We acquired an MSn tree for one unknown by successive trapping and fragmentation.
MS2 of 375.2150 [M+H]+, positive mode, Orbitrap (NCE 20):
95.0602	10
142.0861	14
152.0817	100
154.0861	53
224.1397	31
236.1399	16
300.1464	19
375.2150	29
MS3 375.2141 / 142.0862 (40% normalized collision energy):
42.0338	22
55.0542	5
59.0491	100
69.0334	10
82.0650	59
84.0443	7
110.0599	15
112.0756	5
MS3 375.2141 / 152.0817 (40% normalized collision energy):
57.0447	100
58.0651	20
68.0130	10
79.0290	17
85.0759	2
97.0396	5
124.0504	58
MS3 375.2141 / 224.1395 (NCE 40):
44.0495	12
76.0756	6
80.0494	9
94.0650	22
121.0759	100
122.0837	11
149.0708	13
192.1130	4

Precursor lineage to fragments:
C18H27N6O3+, minus C11H15N5O gives C7H12NO2+
C18H27N6O3+, minus C11H17N3O2 gives C7H10N3O+
C18H27N6O3+, minus C7H9N3O gives C11H18N3O2+
1. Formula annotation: C18H26N6O3
2. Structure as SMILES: CCOc1cc(NCC2CC(=O)N(CCOC)C2c2cnn(C)c2)ncn1
